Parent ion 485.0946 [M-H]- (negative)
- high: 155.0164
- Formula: C24H23ClN2O5S
- Enter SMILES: Cc1ccc(S(=O)(=O)N(CC(=O)Nc2ccc3c(c2)OCCO3)Cc2ccc(Cl)cc2)cc1
- Instrument: Orbitrap ID-X
- Energy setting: 20% (normalized)
